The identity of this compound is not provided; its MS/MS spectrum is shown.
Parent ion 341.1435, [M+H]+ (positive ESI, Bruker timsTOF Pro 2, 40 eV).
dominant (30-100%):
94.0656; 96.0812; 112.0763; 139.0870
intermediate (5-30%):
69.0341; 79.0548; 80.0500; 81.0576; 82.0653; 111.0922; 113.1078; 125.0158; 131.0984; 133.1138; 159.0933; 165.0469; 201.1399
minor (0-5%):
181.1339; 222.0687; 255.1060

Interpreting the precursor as [M+H]+ gives M = 341.1435 - 1.0073, i.e. 340.1362 Da.
How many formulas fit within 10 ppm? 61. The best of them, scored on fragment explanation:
C15H21FN4O2S -2.1 ppm, 96%
C17H22ClFN2O2 +2.5 ppm, 99%
C16H22FN2O3P +3.0 ppm, 99%
C15H18F2N4O3 +4.5 ppm, 97%
C13H26FN2O3PS -6.9 ppm, 94%
Fragments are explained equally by C17H22ClFN2O2 and C16H22FN2O3P; identified formula C17H22ClFN2O2 (+2.5 ppm, RDBE 7).
Interpreting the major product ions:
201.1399 C10H18FN2O+, loss of C7H5ClO
139.0870 C7H11N2O+, loss of C10H12ClFO
112.0763 C6H10NO+, loss of C11H13ClFNO
96.0812 C6H10N+, loss of C11H13ClFNO2
94.0656 C6H8N+, loss of C11H15ClFNO2
Hence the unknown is CC1(F)CNCCN(C(=O)C2CCOC2c2ccc(Cl)cc2)C1, corresponding to C17H22ClFN2O2.
